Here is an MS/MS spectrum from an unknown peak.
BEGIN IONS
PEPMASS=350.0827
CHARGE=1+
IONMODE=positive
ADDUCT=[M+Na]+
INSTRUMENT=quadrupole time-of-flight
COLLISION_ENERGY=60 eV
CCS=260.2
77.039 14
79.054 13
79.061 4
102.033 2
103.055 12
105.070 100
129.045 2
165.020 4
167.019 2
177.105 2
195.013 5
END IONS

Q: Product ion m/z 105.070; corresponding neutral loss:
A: C10H8NNaO3S
Q: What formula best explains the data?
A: C18H17NO3S
Q: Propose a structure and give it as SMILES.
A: CC(c1ccccc1)S(=O)(=O)Cc1cc(-c2ccccc2)on1
